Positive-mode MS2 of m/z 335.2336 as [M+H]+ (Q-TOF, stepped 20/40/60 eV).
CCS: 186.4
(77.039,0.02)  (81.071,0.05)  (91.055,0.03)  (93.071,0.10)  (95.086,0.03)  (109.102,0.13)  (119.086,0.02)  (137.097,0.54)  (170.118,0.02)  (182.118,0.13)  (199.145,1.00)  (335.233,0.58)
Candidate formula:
C19H30N2O3
Give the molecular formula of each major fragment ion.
199.145 C10H19N2O2+, 182.118 C10H16NO2+, 137.097 C9H13O+, 109.102 C8H13+, 93.071 C7H9+, 81.071 C6H9+
Annotated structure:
CC1CCC(=CC(=O)N2CCC(C3OCCC3C(N)=O)CC2)CC1
Can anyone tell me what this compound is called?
(2R,3S)-2-{1-[2-(4-methylcyclohexylidene)acetyl]piperidin-4-yl}oxolane-3-carboxamide
